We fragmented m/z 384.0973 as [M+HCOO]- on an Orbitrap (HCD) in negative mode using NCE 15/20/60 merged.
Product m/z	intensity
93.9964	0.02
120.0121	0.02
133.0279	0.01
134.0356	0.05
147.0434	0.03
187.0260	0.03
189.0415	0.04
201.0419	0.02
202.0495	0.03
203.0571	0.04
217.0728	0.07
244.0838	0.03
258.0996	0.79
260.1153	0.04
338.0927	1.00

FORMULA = C13H17N5O4S
SMILES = CC1CN(C(=O)c2cnc3[nH]c(=O)[nH]c3c2)CCN1S(C)(=O)=O
